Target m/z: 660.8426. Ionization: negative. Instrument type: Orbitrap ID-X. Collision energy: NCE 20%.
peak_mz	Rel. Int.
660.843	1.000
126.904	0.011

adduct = [M-H]-
neutral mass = 661.8522
formula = C22H14Cl2I2N2O2
smiles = c1c(I)cc(I)c(O)c1C(=O)Nc1cc(Cl)c(C(C#N)c2ccc(Cl)cc2)cc1C
name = Closantel
